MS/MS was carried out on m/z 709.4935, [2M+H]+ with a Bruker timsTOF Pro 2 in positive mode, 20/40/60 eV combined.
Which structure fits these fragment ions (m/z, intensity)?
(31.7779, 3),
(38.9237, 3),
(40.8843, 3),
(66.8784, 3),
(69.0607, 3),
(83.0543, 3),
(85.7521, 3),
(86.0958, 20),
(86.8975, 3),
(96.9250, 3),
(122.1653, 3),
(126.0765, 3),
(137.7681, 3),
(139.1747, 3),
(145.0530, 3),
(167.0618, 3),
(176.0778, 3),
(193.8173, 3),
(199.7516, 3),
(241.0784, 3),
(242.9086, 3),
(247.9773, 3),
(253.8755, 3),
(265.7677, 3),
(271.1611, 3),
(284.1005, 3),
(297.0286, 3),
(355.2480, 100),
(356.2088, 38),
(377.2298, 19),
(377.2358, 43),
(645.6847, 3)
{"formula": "C21H30N4O", "smiles": "Cc1ccc(N2CCCC(NC(=O)C3C4CC5CC(C4)CC3C5)C2)nn1"}
